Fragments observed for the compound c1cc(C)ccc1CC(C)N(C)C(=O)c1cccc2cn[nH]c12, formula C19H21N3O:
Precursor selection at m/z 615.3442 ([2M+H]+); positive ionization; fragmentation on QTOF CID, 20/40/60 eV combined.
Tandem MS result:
mass <- c(133.1038, 145.0394, 176.0836, 308.1765)
h <- c(249, 106, 173, 999)
label <- c(NA, "C8H5N2O+", "C9H10N3O+", "C19H22N3O+")
